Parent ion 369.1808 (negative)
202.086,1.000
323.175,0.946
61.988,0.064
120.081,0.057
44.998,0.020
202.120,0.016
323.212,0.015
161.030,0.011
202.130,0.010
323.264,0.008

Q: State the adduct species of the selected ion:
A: [M+HCOO]-
Q: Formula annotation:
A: C20H24N2O2
Q: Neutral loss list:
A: CH2O2 (formic acid from the adduct) to 323.175
Q: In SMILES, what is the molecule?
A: Cc1cc(C)cc(NC(=O)CCC(=O)Nc2cc(C)cc(C)c2)c1
Q: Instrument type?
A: Orbitrap ID-X
Q: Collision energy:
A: 15% (normalized)
